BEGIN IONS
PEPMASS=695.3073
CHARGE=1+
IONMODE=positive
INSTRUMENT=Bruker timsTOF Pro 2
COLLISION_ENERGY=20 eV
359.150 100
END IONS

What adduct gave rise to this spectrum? [2M+Na]+. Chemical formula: C19H20N4O2.
